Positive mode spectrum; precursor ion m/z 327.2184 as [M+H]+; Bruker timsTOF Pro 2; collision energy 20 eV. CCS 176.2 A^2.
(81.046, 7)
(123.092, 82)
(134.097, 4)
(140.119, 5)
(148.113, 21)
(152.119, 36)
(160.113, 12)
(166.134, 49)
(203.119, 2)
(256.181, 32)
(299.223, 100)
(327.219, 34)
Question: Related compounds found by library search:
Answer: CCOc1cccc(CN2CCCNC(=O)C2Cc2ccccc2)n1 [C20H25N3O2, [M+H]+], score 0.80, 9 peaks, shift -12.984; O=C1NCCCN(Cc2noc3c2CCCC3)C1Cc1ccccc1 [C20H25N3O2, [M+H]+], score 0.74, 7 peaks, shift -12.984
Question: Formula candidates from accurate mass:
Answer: C19H26N4O (+1.4 ppm), C11H30N6O3S (+3.4 ppm), C9H27FN10S (-4.2 ppm), C12H31N4O4P (+8.7 ppm); 21 CHNOPSFCl formulas within 10 ppm
Question: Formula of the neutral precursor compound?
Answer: C19H26N4O
Question: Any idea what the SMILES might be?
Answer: CC(C)n1ccc(CN2CCCNC(=O)C2Cc2ccccc2)n1
